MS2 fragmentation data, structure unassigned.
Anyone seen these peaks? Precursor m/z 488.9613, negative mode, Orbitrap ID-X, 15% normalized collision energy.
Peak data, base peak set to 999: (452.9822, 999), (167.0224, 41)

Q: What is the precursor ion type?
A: [M+Cl]-
Q: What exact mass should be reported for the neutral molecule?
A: 453.9914
Q: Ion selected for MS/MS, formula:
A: C14H11ClF4IN4O-
Q: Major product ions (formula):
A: 452.9822 C14H10F4IN4O-
Q: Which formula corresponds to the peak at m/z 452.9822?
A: C14H10F4IN4O-
Q: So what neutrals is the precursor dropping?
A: ClH (hydrogen chloride) to 452.9822
Q: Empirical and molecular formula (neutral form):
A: C14H11F4IN4O
Q: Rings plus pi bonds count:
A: 9
Q: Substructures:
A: amide; benzene ring; pyrazole
Q: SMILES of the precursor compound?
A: O=C(Cn1nc(C(F)F)cc1C(F)F)NN=Cc1cccc(I)c1
